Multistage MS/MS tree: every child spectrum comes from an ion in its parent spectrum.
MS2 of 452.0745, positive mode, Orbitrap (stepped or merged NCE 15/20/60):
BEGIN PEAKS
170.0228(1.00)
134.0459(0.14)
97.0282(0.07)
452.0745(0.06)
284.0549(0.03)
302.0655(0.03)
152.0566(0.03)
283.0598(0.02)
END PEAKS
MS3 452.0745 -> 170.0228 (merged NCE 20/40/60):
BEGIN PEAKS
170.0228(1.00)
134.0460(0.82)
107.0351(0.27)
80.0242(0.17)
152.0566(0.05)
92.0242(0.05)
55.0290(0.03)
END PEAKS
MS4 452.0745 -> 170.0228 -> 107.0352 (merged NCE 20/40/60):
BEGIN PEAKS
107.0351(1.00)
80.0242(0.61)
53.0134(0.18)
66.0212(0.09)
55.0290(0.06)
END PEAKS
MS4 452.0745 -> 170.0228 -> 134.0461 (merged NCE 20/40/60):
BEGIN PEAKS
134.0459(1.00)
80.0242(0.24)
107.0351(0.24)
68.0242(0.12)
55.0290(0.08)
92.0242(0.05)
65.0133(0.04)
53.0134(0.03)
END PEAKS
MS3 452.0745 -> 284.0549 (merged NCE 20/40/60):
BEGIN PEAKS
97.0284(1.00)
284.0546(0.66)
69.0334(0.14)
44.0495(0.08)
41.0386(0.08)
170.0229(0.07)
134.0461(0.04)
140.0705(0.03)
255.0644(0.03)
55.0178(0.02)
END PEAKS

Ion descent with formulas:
C13H19ClN7O7S+ -(C8H14N2O7S)-> C5H5ClN5+ -(ClH)-> C5H4N5+
1. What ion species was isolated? [M+H]+
2. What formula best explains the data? C13H18ClN7O7S
3. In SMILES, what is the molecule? CC(N)C(=O)NS(=O)(=O)OCC1OC(n2cnc3c(N)nc(Cl)nc32)C(O)C1O
4. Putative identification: Ascamycin
